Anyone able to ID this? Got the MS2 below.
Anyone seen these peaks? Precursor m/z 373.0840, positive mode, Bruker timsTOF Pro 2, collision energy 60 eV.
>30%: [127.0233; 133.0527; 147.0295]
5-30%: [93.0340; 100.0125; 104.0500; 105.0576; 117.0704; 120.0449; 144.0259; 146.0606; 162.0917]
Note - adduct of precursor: [M+H]+
Monoisotopic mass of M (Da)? 372.0755
Write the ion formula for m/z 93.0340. C6H5O+
Which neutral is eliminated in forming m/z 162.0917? C6H4F3NO2S
Empirical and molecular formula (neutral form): C16H15F3N2O3S
What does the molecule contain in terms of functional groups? aniline nitrogen; sulfonamide; benzene ring; pyridine; trifluoromethyl
Structure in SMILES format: CCC1CN(S(=O)(=O)c2ccc(C(F)(F)F)nc2)c2ccccc2O1
